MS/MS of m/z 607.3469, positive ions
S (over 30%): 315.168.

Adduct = [2M+Na]+
Formula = C16H24N2O3
Precursor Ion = C32H48N4NaO6+
Instrument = Bruker timsTOF Pro 2
Collision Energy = 20 eV
Ccs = 244.6
